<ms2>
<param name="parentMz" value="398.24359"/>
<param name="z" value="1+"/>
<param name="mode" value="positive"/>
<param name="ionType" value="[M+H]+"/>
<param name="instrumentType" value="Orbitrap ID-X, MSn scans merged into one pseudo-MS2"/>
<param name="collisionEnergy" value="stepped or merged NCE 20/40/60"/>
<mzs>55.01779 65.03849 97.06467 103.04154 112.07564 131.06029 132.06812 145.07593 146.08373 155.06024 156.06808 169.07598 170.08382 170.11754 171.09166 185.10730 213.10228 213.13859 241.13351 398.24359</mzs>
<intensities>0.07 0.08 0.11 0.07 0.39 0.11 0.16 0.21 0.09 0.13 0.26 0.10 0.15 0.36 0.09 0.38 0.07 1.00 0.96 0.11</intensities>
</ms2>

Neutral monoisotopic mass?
397.2365
Which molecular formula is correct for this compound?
C23H31N3O3
In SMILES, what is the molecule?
O=C(Cn1c(C2CCCCC2)nc2ccccc21)N1CCOC2(CCOCC2)C1
